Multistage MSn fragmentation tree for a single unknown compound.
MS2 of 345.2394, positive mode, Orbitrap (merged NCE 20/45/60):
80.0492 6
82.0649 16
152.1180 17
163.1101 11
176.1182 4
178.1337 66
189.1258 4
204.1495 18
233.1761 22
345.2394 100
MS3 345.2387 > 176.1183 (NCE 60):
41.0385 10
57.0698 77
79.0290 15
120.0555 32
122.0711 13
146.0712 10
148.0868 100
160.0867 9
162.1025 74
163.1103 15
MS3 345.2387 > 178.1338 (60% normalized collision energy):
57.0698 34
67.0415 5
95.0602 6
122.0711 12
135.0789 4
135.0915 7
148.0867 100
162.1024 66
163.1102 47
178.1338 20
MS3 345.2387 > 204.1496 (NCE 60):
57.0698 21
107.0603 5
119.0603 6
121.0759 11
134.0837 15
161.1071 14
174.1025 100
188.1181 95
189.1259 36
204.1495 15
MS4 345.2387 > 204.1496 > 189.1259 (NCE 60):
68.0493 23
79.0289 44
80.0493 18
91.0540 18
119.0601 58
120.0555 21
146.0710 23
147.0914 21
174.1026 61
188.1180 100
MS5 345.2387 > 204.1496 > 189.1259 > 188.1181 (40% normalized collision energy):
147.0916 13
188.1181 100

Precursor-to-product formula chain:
C18H29N6O+ -(C8H15N3O)-> C10H14N3+
C18H29N6O+ -(C8H13N3O)-> C10H16N3+
C18H29N6O+ -(C6H11N3O)-> C12H18N3+ -(CH3)-> C11H15N3+ -(H)-> C11H14N3+
- Precursor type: [M+H]+
- Suggest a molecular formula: C18H28N6O
- Structure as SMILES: CC(C)c1noc(CN2CCN(c3ccc(C(C)(C)C)nn3)CC2)n1
